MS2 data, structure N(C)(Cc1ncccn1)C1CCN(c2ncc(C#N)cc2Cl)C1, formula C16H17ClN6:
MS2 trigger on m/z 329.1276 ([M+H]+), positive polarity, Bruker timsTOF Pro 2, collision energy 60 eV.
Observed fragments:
**LARGE (> 30 %)** 136.9907
**MEDIUM (5–30 %)** 81.0451; 95.0610; 109.9795; 156.0553; 164.0023; 166.0173; 178.0173; 190.0158; 191.0247; 192.0327
